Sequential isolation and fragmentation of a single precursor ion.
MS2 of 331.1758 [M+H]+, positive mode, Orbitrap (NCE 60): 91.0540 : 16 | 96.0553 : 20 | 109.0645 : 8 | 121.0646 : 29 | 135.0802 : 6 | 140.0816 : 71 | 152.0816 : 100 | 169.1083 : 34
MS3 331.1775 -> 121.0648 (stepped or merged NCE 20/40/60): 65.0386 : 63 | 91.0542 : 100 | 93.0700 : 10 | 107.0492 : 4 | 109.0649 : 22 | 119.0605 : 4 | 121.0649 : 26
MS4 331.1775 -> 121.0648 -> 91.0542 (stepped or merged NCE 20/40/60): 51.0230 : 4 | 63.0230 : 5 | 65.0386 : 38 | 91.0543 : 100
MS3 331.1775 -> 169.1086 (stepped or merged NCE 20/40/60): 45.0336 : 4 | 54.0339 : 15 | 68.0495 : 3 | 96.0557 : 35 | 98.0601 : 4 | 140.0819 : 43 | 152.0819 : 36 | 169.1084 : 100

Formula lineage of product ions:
C17H23N4O3+ -(C9H14N4O2)-> C8H9O+ -(CH2O)-> C7H7+
C17H23N4O3+ -(C10H10O2)-> C7H13N4O+
{"formula": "C17H22N4O3", "smiles": "COc1ccccc1CCC(=O)NCc1nnc2n1CCOCC2"}
